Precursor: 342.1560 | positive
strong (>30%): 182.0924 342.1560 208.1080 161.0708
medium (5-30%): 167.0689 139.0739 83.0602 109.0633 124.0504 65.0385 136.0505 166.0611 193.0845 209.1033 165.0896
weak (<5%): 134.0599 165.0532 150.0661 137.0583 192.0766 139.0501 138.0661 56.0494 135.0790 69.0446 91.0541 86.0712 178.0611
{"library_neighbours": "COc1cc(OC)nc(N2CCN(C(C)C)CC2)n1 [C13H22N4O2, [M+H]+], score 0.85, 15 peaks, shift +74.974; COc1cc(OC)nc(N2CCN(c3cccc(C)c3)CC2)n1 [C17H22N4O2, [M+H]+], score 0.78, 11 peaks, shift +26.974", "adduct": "[M+H]+", "candidate_formulas": "C17H19N5O3 (-0.2 ppm), C15H21F2N5S (+0.4 ppm), C17H27NO2S2 (+1.2 ppm), C13H23F3N3O2P (+2.1 ppm), C17H22ClF2N3 (+5.0 ppm); 22 CHNOPSFCl formulas within 5 ppm", "formula": "C17H19N5O3", "precursor_ion": "C17H20N5O3+", "name": "2-[4-(4,6-dimethoxypyrimidin-2-yl)piperazin-1-yl]-1,3-benzoxazole", "smiles": "COc1cc(OC)nc(N2CCN(c3nc4ccccc4o3)CC2)n1", "instrument": "Orbitrap ID-X, MSn scans merged into one pseudo-MS2", "collision_energy": "stepped or merged NCE 20/40/45/60"}
